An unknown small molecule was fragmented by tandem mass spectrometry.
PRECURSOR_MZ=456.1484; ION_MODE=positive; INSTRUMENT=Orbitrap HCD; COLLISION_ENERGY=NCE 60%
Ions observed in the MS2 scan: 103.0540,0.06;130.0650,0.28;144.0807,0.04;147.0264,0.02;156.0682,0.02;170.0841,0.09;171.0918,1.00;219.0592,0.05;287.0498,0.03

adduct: [M+H]+
neutral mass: 455.1416
precursor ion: C25H22N5O2S+
fragments: 171.0918 C11H11N2+, 170.0841 C11H10N2+
formula: C25H21N5O2S
smiles: c1cccc(Cc2cn3c(=O)c(C(=O)NC(c4ccccc4)c4nccn4C)cnc3s2)c1
